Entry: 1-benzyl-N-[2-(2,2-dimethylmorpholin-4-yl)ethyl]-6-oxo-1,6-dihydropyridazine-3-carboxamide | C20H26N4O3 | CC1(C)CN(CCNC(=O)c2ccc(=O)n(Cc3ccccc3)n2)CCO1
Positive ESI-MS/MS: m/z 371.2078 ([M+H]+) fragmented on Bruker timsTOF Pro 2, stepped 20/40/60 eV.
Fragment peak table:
91.054	100	C7H7+
106.065	2	C7H8N+
116.107	5	C6H14NO+
178.061	2	C8H8N3O2+
212.082	2	C12H10N3O+
213.066	5	C12H9N2O2+
256.108	67	C14H14N3O2+
299.150	2	C16H19N4O2+
371.208	86	C20H27N4O3+
